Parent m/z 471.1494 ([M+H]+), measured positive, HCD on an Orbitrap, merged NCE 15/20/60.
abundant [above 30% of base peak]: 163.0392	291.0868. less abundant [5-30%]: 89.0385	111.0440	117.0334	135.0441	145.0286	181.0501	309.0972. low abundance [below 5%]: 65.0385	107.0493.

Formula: C21H26O12
Fragments: 291.0868 C15H15O6+, 163.0392 C9H7O3+, 135.0441 C8H7O2+
Smiles: O=C(C=Cc1ccc(O)c(O)c1)OC1C(O)C=CC(OC2OC(CO)C(O)C(O)C2O)C1O
